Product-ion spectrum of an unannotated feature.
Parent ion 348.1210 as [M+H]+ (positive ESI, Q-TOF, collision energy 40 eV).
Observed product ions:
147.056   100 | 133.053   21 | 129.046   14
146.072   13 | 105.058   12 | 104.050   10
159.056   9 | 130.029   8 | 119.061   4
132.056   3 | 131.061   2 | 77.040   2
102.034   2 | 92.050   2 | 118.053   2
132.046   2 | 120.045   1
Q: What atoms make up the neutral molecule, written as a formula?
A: C17H13N7O2
Q: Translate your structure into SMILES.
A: O=C(Cn1cnc2ccccc2c1=O)Nc1ccc(-n2cnnn2)cc1
